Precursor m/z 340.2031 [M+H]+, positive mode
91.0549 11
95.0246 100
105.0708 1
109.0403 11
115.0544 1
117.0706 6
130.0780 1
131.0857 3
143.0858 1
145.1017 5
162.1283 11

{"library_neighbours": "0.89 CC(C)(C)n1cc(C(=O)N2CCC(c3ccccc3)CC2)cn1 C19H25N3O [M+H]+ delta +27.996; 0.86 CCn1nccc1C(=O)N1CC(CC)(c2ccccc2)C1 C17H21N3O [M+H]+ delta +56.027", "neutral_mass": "339.1947", "formula": "C20H25N3O2", "diagnostic_ions": "91.0549 = benzyl/tropylium", "smiles": "O=C(c1ccnn1C1CCOCC1)N1CCC(Cc2ccccc2)C1", "name": "5-(3-benzylpyrrolidine-1-carbonyl)-1-(oxan-4-yl)-1H-pyrazole", "instrument": "Bruker timsTOF Pro 2", "collision_energy": "60 eV", "ccs": "183.7"}
